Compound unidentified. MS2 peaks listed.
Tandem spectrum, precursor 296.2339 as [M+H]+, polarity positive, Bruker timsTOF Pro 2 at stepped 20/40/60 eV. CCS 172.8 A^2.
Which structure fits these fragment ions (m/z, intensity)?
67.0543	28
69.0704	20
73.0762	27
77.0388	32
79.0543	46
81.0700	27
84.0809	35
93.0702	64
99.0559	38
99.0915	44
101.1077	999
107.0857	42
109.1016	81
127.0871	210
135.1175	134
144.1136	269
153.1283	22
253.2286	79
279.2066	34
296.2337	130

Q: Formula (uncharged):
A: C16H29N3O2
Q: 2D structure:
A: CC(CC(=O)N1CCCN(C(N)=O)CC1)C1CCCCC1
